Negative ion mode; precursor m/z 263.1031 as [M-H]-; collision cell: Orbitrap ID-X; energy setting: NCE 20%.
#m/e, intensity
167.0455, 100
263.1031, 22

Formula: C13H16N2O4
Smiles: CC(C(=O)Nc1ncc(C(=O)OC)cc1O)C1CC1
